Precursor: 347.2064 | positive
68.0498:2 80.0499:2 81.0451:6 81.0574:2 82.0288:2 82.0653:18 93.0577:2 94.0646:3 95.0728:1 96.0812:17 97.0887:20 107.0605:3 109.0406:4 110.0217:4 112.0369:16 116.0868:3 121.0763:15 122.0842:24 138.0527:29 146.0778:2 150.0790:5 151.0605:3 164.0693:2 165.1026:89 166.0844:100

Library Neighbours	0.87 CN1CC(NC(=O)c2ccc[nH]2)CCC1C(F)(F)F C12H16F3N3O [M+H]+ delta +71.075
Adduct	[M+H]+
Formula	C16H25F3N4O
Fragments	166.0844 C7H11F3N+, 165.1026 C9H13N2O+, 138.0527 C5H7F3N+, 122.0842 C7H10N2+, 112.0369 C3H5F3N+, 97.0887 C6H11N+, 96.0812 C6H10N+, 82.0653 C5H8N+
Groups	amide, tertiary amine, piperidine, pyrazole, trifluoromethyl
Smiles	CN1CC(NC(=O)c2cc(C(C)(C)C)nn2C)CCC1C(F)(F)F
Instrument	Bruker timsTOF Pro 2
Collision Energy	60 eV
Ccs	187.8
